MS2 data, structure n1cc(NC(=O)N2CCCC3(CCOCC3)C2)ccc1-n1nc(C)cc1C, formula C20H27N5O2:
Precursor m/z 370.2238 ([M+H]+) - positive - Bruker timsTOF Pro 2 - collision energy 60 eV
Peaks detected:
215.094 = 999 C11H11N4O+ / 172.064 = 517 / 174.067 = 325 C9H8N3O+ / 171.056 = 310 C10H7N2O+ / 119.025 = 243 C6H3N2O+ / 173.062 = 72 / 158.048 = 65 / 147.056 = 65 C8H7N2O+
Ion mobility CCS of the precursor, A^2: 199.7
